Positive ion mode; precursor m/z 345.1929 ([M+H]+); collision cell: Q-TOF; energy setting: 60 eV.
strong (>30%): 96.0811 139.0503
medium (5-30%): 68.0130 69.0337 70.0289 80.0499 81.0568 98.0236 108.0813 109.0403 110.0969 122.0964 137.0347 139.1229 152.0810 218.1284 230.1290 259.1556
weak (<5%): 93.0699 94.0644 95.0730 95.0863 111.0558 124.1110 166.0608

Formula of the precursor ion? C18H25N4O3+. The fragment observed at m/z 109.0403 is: C5H5N2O+. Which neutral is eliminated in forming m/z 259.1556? C4H6O2. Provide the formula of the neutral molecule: C18H24N4O3. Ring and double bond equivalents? 9. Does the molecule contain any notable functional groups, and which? amide; pyrrolidine; pyrimidine. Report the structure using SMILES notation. Cc1nc(C(=O)N2CC3(C)CN(C(=O)C4CC4)CC3(C)C2)cc(=O)[nH]1.
